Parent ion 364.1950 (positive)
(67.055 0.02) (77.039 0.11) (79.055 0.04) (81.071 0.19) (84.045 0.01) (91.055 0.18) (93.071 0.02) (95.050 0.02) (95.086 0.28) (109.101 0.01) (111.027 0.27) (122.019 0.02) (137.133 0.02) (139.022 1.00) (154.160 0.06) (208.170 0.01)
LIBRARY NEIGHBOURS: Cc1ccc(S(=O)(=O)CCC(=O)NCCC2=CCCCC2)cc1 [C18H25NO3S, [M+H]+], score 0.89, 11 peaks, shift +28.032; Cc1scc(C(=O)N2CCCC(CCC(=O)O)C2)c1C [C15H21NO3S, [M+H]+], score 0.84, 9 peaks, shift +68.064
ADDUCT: [M+H]+
FORMULA: C20H29NO3S
DIAGNOSTIC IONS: 77.039 = phenyl
SMILES: Cc1ccc(S(=O)(=O)CCC(=O)N2CCCC2C2CCCCC2)cc1
INSTRUMENT: Bruker timsTOF Pro 2
COLLISION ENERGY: 60 eV
CCS: 191.0
